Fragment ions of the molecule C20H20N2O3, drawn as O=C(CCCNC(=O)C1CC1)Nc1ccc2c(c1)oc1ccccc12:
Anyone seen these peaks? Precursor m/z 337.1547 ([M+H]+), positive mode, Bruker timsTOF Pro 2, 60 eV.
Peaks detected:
69.0337 <48> [C4H5O+]
86.0601 <33> [C4H8NO+]
139.0542 <14> [C11H7+]
155.0493 <18>
156.0810 <15> [C11H10N+]
182.0603 <100> [C12H8NO+]
184.0735 <12>
Collision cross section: 189.2
